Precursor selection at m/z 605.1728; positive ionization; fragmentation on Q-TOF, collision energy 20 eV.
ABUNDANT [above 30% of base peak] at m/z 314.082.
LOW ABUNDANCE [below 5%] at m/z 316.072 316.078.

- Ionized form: [2M+Na]+
- Based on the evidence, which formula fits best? C15H17NO3S
- Assigned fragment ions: 314.082 C15H17NNaO3S+
- Hydrogen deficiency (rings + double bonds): 8
